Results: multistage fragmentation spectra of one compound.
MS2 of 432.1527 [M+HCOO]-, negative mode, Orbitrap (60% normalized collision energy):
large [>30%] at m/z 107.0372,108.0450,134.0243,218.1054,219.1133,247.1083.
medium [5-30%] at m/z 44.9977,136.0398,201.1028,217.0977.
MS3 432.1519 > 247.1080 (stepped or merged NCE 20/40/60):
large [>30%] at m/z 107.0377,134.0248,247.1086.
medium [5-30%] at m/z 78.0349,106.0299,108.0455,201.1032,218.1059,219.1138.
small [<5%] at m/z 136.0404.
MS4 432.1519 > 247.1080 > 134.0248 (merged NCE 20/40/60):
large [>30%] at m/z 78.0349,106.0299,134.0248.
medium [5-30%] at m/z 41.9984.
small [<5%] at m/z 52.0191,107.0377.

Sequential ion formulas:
C19H22N5O7- -(C6H7N3O4)-> C13H15N2O3- -(C6H11NO)-> C7H4NO2-
Elemental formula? C18H21N5O5
Which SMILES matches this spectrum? c1cc(NC(=O)C2CCN(C(=O)NCc3nc(C)no3)CC2)cc2c1OCO2
